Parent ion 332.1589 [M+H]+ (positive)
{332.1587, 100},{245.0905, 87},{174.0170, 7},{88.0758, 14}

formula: C15H20F3N3O2
precursor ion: C15H21F3N3O2+
fragments: 245.0905 C11H12F3N2O+, 174.0170 C7H3F3NO+, 88.0758 C4H10NO+
name: N-[2-methyl-2-(morpholin-4-yl)propyl]-6-(trifluoromethyl)pyridine-3-carboxamide
smiles: CC(C)(CNC(=O)c1ccc(C(F)(F)F)nc1)N1CCOCC1
instrument: Bruker timsTOF Pro 2
collision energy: 20 eV
ccs: 176.5
